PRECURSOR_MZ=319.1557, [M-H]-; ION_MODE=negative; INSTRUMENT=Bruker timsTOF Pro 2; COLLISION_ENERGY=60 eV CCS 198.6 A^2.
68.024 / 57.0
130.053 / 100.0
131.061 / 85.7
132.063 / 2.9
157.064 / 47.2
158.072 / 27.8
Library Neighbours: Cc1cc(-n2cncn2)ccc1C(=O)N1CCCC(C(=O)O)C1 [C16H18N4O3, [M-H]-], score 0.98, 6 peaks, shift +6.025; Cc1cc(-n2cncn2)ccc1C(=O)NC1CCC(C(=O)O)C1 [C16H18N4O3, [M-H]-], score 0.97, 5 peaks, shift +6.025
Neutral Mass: 320.1637
Formula: C19H20N4O
Fragments: 158.072 C9H8N3-; 68.024 C2H2N3-
Smiles: Cc1cc(-n2cncn2)ccc1C(=O)Nc1ccc(C(C)C)cc1
